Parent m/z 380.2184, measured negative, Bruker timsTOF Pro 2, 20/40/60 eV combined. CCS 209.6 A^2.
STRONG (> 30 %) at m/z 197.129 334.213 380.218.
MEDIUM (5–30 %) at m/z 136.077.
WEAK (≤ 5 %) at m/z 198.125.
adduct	[M+HCOO]-
candidate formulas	C13H30ClN7O (+0.5 ppm), C16H31F2N3S (-1.4 ppm), C18H29N3O3 (-2.1 ppm), C14H25N9O (+5.9 ppm); 17 CHNOPSFCl formulas within 10 ppm
formula	C18H29N3O3
smiles	O1CCC2(CCCC2NC(=O)NC2CC(=O)N(C3CC3C)C2)CC1
name	3-[1-(2-methylcyclopropyl)-5-oxopyrrolidin-3-yl]-1-{8-oxaspiro[4.5]decan-1-yl}urea
